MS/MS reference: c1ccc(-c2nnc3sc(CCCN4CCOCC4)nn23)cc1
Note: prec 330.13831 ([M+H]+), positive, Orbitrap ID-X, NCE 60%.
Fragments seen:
|Peak m/z|Abundance|label|
|:---|:---|:---|
|100.07514|999|C5H10NO+|
|85.01013|347||
|243.06973|171|C12H11N4S+|
|70.06464|158|C4H8N+|
|70.99452|118||
|56.04910|88|C3H6N+|
|87.00060|85||
|104.04899|75||
|161.01629|67||
|126.09084|60|C7H12NO+|
|96.05508|56||
|87.02578|54||
|72.08027|53|C4H10N+|
|86.05950|48|C4H8NO+|
|44.97907|44||
|144.05518|37||
